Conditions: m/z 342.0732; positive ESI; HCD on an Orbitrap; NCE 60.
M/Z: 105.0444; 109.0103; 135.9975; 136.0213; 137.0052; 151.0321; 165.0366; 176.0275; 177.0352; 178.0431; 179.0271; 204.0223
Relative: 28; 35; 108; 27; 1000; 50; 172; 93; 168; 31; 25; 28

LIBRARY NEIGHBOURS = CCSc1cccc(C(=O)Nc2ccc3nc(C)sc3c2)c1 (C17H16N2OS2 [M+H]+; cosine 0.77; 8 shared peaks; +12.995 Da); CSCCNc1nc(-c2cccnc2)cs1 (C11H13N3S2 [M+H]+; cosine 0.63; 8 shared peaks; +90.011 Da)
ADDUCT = [M+H]+
FORMULA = C17H15N3OS2
PRECURSOR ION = C17H16N3OS2+
FRAGMENTS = 177.0352 C8H7N3S+; 176.0275 C8H6N3S+; 165.0366 C9H9OS+; 137.0052 C7H5OS+; 135.9975 C7H4OS+
SMILES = CCSc1ccc(C(=O)Nc2nc(-c3cccnc3)cs2)cc1
